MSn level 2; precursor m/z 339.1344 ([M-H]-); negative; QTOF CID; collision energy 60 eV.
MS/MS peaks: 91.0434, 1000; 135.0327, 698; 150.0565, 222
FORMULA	C19H20N2O4
SMILES	COC(=O)c1ccc(NC(=O)CC(NC(C)=O)c2ccccc2)cc1
NAME	methyl 4-(3-acetamido-3-phenylpropanamido)benzoate
